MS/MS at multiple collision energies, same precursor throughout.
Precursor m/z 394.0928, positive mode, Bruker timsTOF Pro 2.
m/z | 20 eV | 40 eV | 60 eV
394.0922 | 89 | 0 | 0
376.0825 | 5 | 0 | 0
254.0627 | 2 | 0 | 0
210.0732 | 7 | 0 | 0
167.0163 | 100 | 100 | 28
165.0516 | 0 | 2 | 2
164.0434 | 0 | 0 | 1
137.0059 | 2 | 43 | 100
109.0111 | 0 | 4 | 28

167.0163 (C8H7O2S+) rules the low-energy spectrum, and 137.0059 (C7H5OS+) rules the high-energy one.
adduct: [M+H]+
fragments: 167.0163 C8H7O2S+; 137.0059 C7H5OS+; 109.0111 C6H5S+
formula: C19H17F2NO4S
smiles: O=C(O)C1CN(C(=O)c2cc3c(s2)CCOC3)CC1c1ccc(F)cc1F
name: (3R,4S)-4-(2,4-difluorophenyl)-1-{4H,6H,7H-thieno[3,2-c]pyran-2-carbonyl}pyrrolidine-3-carboxylic acid
